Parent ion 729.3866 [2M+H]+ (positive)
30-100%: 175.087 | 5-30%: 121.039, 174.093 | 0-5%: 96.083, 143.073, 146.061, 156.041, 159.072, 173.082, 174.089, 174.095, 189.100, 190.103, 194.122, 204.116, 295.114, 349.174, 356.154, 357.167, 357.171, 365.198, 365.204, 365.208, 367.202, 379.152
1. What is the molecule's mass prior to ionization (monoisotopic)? 364.1899
2. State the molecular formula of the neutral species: C21H24N4O2
3. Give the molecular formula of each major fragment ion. 175.087 C10H11N2O+; 174.093 C11H12NO+; 121.039 C6H5N2O+
4. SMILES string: COc1cccc2[nH]cc(CCNC(=O)c3ccc(NCC4CC4)nc3)c12
5. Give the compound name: 6-[(cyclopropylmethyl)amino]-N-[2-(4-methoxy-1H-indol-3-yl)ethyl]pyridine-3-carboxamide
6. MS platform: Bruker timsTOF Pro 2
7. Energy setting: 60 eV
8. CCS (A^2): 268.5
